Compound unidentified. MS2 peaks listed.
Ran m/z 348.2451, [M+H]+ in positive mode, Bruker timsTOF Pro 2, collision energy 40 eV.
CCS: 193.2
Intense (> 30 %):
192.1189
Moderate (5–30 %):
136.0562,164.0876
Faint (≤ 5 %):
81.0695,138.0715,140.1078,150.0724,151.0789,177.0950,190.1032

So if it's [M+H]+, the molecule itself is 348.2451 - 1.0073 = 347.2378 Da.
Within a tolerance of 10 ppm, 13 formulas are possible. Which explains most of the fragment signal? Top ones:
C20H30FN3O +1.5 ppm, 96%
C17H31F2N3O2 -1.8 ppm, 3%
C13H27F2N9 +6.0 ppm, 8%
C15H33N5O2S +6.7 ppm, 91%
C20H30FN3O was retained as the molecular formula: +1.5 ppm, RDBE 7, best fragment agreement.
Interpretation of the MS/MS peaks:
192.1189 C12H15FN+, loss of C8H16N2O
177.0950 C11H12FN+, loss of C9H19N2O
164.0876 C10H11FN+, loss of C10H20N2O
138.0715 C8H9FN+, loss of C12H22N2O
136.0562 C8H7FN+, loss of C12H24N2O
Formula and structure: C20H30FN3O; CC(=O)NC1CCC(NC2CCCN(c3cc(C)ccc3F)C2)CC1
